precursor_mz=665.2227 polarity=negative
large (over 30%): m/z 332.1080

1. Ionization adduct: [2M-H]-
2. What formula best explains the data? C16H19N3O3S
3. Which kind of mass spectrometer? Bruker timsTOF Pro 2
4. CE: 20 eV
5. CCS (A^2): 251.8
